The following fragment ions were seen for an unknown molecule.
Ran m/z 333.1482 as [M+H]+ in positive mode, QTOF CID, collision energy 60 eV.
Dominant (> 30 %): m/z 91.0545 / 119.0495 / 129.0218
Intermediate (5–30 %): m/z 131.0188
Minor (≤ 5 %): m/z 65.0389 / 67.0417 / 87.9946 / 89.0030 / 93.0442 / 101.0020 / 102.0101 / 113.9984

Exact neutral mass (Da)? 332.1404
Proposed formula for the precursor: C17H22ClN4O+
MS2 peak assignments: 129.0218 C5H6ClN2+; 119.0495 C8H7O+; 91.0545 C7H7+; 67.0417 C4H5N+; 65.0389 C5H5+
The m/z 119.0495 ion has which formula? C8H7O+
Which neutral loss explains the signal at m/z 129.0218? C12H16N2O
Which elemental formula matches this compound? C17H21ClN4O
How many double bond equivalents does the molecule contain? 9
Functional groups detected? amide, tertiary amine, benzene ring, piperazine, pyrazole, aryl chloride
So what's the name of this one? 1-[(4-chloro-1-methyl-1H-pyrazol-5-yl)methyl]-4-(4-methylbenzoyl)piperazine
Structural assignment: Cc1ccc(C(=O)N2CCN(Cc3c(Cl)cnn3C)CC2)cc1
